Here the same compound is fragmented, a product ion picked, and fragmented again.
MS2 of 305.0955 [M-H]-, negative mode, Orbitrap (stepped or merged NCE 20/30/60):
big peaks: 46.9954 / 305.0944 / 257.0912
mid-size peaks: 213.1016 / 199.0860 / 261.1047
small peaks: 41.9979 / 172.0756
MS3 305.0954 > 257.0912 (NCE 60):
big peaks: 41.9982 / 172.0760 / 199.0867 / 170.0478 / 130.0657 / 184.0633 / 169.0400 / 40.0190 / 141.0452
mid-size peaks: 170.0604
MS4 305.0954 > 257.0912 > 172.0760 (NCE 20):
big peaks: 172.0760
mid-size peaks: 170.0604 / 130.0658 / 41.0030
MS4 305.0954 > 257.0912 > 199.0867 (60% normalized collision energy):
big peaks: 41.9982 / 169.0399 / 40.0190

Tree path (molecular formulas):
C15H17N2O3S- -(CH4S)-> C14H13N2O3- -(C3H3NO2)-> C11H10NO-
C15H17N2O3S- -(CH4S)-> C14H13N2O3- -(C2H2O2)-> C12H11N2O-
1. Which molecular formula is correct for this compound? C15H18N2O3S
2. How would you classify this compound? Organic acids and derivatives > Carboxylic acids and derivatives
3. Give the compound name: EiM08-36790
4. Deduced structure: CSCCC(NC(=O)c1ccc2ccn(C)c2c1)C(=O)O
